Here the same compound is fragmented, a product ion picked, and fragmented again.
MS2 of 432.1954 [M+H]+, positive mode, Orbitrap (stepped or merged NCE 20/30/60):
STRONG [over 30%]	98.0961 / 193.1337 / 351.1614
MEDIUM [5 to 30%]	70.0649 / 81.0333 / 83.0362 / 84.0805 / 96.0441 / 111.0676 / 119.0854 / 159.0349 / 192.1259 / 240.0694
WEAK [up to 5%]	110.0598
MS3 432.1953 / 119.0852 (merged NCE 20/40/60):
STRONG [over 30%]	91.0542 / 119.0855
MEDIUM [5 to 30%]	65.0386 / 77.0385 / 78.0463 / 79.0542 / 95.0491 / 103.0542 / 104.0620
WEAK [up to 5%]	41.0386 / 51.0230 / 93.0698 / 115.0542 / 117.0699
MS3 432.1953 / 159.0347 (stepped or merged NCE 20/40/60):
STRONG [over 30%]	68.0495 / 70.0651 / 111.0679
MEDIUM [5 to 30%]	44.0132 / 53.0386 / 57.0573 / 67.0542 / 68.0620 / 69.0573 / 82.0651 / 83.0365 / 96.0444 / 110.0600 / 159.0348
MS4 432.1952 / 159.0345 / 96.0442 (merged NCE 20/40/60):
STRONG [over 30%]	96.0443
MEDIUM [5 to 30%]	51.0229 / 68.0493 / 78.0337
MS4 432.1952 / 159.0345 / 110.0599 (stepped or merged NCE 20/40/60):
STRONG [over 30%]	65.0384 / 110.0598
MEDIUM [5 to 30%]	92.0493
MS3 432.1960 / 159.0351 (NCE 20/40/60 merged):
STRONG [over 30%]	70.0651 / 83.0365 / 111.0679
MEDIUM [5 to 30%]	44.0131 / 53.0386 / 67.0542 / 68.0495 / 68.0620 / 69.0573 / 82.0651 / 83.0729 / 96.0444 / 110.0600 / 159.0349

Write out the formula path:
C22H30N3O4S+, minus C16H21N2O2 gives C6H9NO2S+, minus CH3OS gives C5H6NO+
C22H30N3O4S+, minus C16H21N2O2 gives C6H9NO2S+, minus HOS gives C6H8NO+
Provide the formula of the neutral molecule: C22H29N3O4S. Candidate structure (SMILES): O=C(C[S+]([O-])Cc1ccco1)NCC=CCOc1cc(CN2CCCCC2)ccn1. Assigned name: lafutidine.
